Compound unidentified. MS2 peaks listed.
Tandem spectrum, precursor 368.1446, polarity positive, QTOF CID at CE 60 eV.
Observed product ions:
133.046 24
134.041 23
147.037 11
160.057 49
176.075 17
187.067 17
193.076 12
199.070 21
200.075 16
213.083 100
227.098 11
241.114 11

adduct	[M+H]+
precursor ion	C17H23FN3O3S+
formula	C17H22FN3O3S
rdbe	8
smiles	c12cc(F)ccc1nc(COC)cc2N1CCC(NS(C)(=O)=O)CC1
